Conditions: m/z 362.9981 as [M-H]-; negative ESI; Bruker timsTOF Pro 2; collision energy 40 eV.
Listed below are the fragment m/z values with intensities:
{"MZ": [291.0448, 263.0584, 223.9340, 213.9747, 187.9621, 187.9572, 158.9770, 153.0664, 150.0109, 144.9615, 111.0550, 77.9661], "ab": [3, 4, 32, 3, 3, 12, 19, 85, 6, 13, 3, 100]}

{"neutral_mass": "364.0051", "precursor_ion": "C13H13Cl2N2O4S-", "fragments": "223.9340 C6H4Cl2NO2S-, 187.9572 C6H3ClNO2S-, 153.0664 C7H9N2O2-, 144.9615 C6H3Cl2-, 77.9661 NO2S-", "formula": "C13H14Cl2N2O4S", "rdbe": "7", "groups": "imide; sulfonamide; benzene ring; aryl chloride", "name": "2,6-dichloro-N-[2,5-dioxo-1-(propan-2-yl)pyrrolidin-3-yl]benzene-1-sulfonamide", "smiles": "CC(C)N1C(=O)CC(NS(=O)(=O)c2c(Cl)cccc2Cl)C1=O"}
